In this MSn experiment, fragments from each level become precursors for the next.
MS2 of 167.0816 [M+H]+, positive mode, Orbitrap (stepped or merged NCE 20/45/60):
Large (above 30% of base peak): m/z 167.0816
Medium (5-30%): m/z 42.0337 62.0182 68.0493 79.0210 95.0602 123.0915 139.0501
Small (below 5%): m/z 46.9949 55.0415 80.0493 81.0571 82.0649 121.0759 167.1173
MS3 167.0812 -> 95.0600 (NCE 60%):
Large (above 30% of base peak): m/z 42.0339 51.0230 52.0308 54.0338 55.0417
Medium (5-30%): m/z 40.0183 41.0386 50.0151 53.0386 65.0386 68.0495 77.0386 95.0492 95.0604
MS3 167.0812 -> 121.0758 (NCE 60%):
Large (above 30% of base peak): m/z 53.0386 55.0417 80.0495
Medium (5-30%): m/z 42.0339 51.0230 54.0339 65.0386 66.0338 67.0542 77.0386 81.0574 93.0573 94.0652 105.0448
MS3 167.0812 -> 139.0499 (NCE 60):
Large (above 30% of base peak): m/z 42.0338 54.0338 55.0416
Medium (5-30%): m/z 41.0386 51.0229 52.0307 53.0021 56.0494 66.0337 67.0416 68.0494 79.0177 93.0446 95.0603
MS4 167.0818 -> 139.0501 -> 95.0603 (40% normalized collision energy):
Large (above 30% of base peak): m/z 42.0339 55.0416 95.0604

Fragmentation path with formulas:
C8H11N2O2+ -(C3H4O2)-> C5H7N2+
C8H11N2O2+ -(CH2O2)-> C7H9N2+
C8H11N2O2+ -(C2H4)-> C6H7N2O2+ -(CO2)-> C5H7N2+
Q: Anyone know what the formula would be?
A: C8H10N2O2
Q: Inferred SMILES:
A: Cn1nc2c(c1C(=O)O)CCC2
